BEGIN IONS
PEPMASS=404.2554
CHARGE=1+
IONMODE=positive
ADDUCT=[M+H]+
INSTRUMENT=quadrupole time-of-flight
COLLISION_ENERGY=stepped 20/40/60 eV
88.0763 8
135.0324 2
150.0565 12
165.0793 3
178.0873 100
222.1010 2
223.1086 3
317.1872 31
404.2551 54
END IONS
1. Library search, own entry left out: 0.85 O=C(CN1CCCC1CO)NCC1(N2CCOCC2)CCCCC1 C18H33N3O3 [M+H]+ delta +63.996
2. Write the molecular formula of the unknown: C22H33N3O4
3. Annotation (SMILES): COc1ccc2c(c1)N(CC(=O)NCC1(N3CCOCC3)CCCCC1)CCO2
4. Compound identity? 2-(6-methoxy-3,4-dihydro-2H-1,4-benzoxazin-4-yl)-N-{[1-(morpholin-4-yl)cyclohexyl]methyl}acetamide
